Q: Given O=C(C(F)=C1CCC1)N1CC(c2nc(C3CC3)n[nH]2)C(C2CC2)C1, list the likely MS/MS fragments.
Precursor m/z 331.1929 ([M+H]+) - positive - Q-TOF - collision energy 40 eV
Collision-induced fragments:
big peaks [above 30% of base peak]:
113.040 [C6H6FO+]; 190.134 [C11H16N3+]; 202.134 [C12H16N3+]
mid-size peaks [5-30%]:
85.046 [C5H6F+]; 110.072 [C5H8N3+]; 122.072 [C6H8N3+]; 136.087 [C7H10N3+]; 148.087 [C8H10N3+]; 160.088; 174.102 [C10H12N3+]; 189.117; 219.161
CCS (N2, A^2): 179.4
